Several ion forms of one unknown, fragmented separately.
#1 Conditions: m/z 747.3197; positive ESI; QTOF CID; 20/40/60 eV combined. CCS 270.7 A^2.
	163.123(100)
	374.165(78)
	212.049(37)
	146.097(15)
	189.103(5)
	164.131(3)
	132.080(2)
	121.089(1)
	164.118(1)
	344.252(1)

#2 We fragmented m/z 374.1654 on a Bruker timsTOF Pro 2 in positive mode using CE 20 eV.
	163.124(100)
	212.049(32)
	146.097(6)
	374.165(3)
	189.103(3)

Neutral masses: 373.1562 from 747.3197 as [2M+H]+; 373.1581 from 374.1654 as [M+H]+.
Molecular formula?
C18H23N5O2S
Major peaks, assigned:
from the [M+H]+ precursor, 163.124 C10H15N2+, 146.097 C10H12N+
Structural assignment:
CN1CCN(C(=O)Nc2nnc(C3CCOCC3)s2)Cc2ccccc21
Which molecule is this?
1-methyl-N-[5-(oxan-4-yl)-1,3,4-thiadiazol-2-yl]-2,3,4,5-tetrahydro-1H-1,4-benzodiazepine-4-carboxamide
